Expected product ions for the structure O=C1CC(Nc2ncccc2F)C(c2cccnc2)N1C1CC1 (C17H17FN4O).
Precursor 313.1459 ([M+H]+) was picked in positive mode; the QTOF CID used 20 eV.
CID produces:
≤ 5 %: 118.065 [C8H8N+]. 5–30 %: 113.051 [C5H6FN2+] / 173.108 [C11H13N2+] / 313.146 [C17H18FN4O+]. > 30 %: 201.103 [C12H13N2O+].
